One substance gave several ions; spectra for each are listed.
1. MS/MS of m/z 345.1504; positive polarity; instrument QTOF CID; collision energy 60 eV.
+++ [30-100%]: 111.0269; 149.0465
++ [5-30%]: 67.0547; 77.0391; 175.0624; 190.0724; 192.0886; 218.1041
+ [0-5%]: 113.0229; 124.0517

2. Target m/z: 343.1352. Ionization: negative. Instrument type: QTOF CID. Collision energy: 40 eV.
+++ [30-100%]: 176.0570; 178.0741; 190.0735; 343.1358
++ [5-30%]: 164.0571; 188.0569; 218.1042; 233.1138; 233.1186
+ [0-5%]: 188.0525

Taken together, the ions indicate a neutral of 344.1431 from 345.1504 as [M+H]+, 344.1425 from 343.1352 as [M-H]-.
formula	C16H20N6OS
fragments	from the [M-H]- precursor, 218.1042 C10H12N5O-, 190.0735 C8H8N5O-, 188.0569 C8H6N5O-, 178.0741 C7H8N5O-, 176.0570 C7H6N5O-
smiles	Cn1ncc2c(=O)[nH]c(N3CCN(CCc4cccs4)CC3)nc21
